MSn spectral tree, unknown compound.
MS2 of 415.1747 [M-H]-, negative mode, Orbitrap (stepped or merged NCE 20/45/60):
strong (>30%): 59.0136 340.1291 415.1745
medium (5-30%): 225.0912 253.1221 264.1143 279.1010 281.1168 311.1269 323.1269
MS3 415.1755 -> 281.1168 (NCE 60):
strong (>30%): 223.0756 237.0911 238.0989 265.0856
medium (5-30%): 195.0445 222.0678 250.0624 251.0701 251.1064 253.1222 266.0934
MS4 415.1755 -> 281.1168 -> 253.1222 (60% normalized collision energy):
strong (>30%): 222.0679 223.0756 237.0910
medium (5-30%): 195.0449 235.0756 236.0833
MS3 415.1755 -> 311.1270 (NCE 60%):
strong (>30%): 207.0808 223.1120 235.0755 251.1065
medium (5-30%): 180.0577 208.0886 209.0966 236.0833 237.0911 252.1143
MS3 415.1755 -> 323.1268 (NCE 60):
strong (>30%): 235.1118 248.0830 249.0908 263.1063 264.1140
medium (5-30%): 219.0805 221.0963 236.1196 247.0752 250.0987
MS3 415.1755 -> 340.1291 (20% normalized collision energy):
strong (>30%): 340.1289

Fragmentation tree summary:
C23H27O7- -(C5H10O4)-> C18H17O3- -(CO)-> C17H17O2-
C23H27O7- -(C4H8O3)-> C19H19O4-
C23H27O7- -(C3H8O3)-> C20H19O4-
C23H27O7- -(C3H7O2)-> C20H20O5-
Q: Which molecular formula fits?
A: C23H28O7
Q: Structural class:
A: Steroids and steroid derivatives
Q: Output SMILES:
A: COC(=O)C1(C)C(=O)C=CC2(C)c3c(O)cc(C(C)C)cc3C(O)C(OC(C)=O)C12
Q: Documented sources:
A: Leonurus sibiricus, Chaiturus marrubiastrum
